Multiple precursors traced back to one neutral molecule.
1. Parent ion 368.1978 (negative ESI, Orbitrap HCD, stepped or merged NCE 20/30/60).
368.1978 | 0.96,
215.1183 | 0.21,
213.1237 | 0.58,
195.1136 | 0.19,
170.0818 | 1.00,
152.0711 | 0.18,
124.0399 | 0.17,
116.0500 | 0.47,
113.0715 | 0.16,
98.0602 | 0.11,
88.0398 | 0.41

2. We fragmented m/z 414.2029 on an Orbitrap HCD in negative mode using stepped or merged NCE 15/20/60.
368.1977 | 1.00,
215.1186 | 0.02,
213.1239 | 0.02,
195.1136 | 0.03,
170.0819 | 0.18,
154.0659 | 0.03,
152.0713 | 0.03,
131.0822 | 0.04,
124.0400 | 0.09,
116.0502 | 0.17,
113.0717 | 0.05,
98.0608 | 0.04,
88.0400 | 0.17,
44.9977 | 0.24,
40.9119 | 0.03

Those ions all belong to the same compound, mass 369.2051 from 368.1978 as [M-H]-, 369.2047 from 414.2029 as [M+HCOO]-.
Best-fit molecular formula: C21H27N3O3
Annotate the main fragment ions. from the [M-H]- precursor, 215.1183 C13H15N2O-, 213.1237 C10H17N2O3-, 170.0818 C8H12NO3-, 116.0500 C8H6N-, 88.0398 C3H6NO2-
Putative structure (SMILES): CC(NC(=O)C1CCC1)C(=O)N1CCOCC1Cc1c[nH]c2ccccc12
